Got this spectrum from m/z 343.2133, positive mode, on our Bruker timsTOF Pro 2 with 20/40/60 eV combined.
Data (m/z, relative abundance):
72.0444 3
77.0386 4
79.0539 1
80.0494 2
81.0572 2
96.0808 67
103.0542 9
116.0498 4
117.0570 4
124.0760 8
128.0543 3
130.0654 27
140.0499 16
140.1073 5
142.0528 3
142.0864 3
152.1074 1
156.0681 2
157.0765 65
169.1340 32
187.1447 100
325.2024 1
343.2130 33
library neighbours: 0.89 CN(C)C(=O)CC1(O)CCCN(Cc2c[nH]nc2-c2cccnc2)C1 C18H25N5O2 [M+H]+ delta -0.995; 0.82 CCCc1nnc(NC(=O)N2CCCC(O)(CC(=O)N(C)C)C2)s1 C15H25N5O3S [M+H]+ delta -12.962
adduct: [M+H]+
candidate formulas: C19H26N4O2 (+1.3 ppm), C16H30N4O2S (-8.5 ppm), C16H27F5N2 (-10.0 ppm); 34 CHNOPSFCl formulas within 10 ppm
formula: C19H26N4O2
diagnostic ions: 77.0386 = phenyl
rdbe: 9
groups: amide, alcohol, tertiary amine, benzene ring, piperidine, pyrazole
smiles: CN(C)C(=O)CC1(O)CCCN(Cc2c[nH]nc2-c2ccccc2)C1
